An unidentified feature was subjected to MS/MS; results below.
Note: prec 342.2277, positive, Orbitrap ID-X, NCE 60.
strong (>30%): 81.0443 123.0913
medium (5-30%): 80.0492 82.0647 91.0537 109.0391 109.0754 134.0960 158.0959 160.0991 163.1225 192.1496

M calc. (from [M+H]+): 342.2277 - 1.0073 = 341.2204 Da
For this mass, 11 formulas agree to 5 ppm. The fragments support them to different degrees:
C18H31NO5 +0.6 ppm, 18%
C19H35NS2 -2.0 ppm, 18%
C19H27N5O -3.3 ppm, 95%
C19H27N5O accounts for m/z 81.0443 as C4H5N2+, something the runner-up C18H31NO5 cannot do.
The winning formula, C19H27N5O, shows a -3.3 ppm deviation and RDBE 9.
Product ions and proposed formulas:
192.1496 C11H18N3+, loss of C8H10N2O
163.1225 C10H15N2+, loss of C9H13N3O
160.0991 C10H12N2+, loss of C9H16N3O
158.0959 C11H12N+, loss of C8H16N4O
134.0960 C9H12N+, loss of C10H16N4O
123.0913 C7H11N2+, loss of C12H17N3O
109.0391 C5H5N2O+, loss of C14H23N3
82.0647 C5H8N+, loss of C14H20N4O
81.0443 C4H5N2+, loss of C15H23N3O
Structure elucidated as CC(C)(C)c1ncc2c(n1)CCN(C(=O)Cc1ccn(C(C)C)n1)C2; its formula is C19H27N5O.
